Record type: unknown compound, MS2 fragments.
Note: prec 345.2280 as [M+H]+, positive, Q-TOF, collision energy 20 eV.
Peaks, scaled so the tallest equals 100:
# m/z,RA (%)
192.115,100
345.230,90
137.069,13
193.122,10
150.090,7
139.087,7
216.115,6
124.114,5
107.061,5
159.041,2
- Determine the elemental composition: C19H28N4O2
- Anyone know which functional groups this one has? amide, methoxy, tertiary amine, pyrimidine
- Structure, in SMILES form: COc1ncnc2c1CN(C(C)C(=O)NCCC1=CCCCC1)CC2
